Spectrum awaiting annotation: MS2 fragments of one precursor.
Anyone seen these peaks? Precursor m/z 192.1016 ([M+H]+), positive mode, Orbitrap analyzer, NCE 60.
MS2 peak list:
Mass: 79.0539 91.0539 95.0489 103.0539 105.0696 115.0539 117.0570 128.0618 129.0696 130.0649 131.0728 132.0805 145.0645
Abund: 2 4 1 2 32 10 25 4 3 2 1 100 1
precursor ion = C11H14NO2+
fragments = 132.0805 C9H10N+; 128.0618 C10H8+; 117.0570 C8H7N+; 115.0539 C9H7+; 105.0696 C8H9+
formula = C11H13NO2
rdbe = 6
groups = carboxylic acid; secondary amine; benzene ring
smiles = O=C(O)CC1NCCc2ccccc21
